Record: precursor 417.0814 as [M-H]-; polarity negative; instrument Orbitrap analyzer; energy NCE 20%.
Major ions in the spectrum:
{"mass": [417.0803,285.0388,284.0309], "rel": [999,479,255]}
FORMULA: C20H18O10
NEUTRAL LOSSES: C5H8O4 (an anhydropentose) to 285.0388
CLASS: Flavonoids / Flavonoid glycosides
SMILES: O=c1c(OC2OCC(O)C(O)C2O)c(-c2ccc(O)cc2)oc2cc(O)cc(O)c12
REPORTED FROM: Rosa gallica, Rosa chinensis
